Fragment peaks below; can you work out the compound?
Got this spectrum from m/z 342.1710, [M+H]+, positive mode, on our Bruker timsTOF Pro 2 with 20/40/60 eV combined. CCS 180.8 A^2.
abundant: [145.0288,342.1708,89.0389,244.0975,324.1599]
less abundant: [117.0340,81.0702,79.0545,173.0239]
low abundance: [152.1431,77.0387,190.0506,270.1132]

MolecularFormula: C20H23NO4
Give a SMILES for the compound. CC1(C)CN(C(=O)c2cc3ccccc3c(=O)o2)CC2(CCCC2)O1
Annotated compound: 3-{7,7-dimethyl-6-oxa-9-azaspiro[4.5]decane-9-carbonyl}-1H-isochromen-1-one
